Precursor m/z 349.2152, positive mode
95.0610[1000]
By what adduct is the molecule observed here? [M+H]+. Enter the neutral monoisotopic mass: 348.2074. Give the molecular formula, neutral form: C17H25FN6O. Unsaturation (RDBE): 8. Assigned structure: CN(Cc1noc(C2CC2)n1)CC1CC(F)CN1Cc1ccnn1C. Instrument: Bruker timsTOF Pro 2. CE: 60 eV. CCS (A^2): 179.1.
